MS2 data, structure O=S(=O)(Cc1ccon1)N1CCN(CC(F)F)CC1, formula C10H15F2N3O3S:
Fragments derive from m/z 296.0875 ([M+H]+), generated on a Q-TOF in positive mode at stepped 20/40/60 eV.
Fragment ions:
296.0878 = 100% C10H16F2N3O3S+
151.1049 = 86% C6H13F2N2+
88.0560 = 76% C4H7FN+
108.0627 = 63% C4H8F2N+
130.0909 = 57% C6H11FN2+
99.0926 = 22% C5H11N2+
149.0891 = 11% C6H11F2N2+
97.0767 = 10% C5H9N2+
CCS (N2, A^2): 154.6
